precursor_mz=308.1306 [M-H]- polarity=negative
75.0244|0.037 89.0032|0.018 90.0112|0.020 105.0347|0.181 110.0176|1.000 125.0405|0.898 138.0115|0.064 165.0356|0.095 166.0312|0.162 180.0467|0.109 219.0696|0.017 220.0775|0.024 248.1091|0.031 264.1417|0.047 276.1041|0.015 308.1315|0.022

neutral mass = 309.1376
candidate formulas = C16H20FNO4 (+0.8 ppm), C11H24ClN5OS (-3.7 ppm), C14H28ClNS2 (+8.8 ppm); 30 CHNOPSFCl formulas within 10 ppm
formula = C16H20FNO4
fragments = 180.0467 C9H7FNO2-; 166.0312 C8H5FNO2-; 125.0405 C7H6FO-; 110.0176 C6H3FO-; 105.0347 C7H5O-
groups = carboxylic acid; amide; methoxy; benzene ring; piperidine; aryl fluoride
smiles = COc1ccc(C(=O)N2CCCCC2CCC(=O)O)cc1F
instrument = Bruker timsTOF Pro 2
collision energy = 40 eV
ccs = 172.7
